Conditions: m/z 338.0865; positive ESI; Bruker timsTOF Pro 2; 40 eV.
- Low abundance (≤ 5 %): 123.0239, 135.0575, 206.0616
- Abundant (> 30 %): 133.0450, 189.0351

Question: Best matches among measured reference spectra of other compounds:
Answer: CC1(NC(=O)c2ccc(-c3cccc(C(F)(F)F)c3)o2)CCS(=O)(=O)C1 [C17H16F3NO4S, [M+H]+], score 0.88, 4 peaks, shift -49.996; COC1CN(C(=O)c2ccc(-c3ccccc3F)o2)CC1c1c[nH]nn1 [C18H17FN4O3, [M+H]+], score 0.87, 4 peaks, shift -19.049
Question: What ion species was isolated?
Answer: [M+H]+
Question: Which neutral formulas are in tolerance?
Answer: C8H18ClF2N5O3S (+1.6 ppm), C16H16FNO4S (+2.4 ppm), C13H14F3NO6 (+5.6 ppm); 83 CHNOPSFCl formulas within 10 ppm
Question: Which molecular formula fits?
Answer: C16H16FNO4S
Question: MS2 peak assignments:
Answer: 189.0351 C11H6FO2+, 133.0450 C9H6F+
Question: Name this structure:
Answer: 5-(4-fluorophenyl)-N-(3-methyl-1,1-dioxo-1lambda6-thiolan-3-yl)furan-2-carboxamide
Question: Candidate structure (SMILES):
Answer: CC1(NC(=O)c2ccc(-c3ccc(F)cc3)o2)CCS(=O)(=O)C1
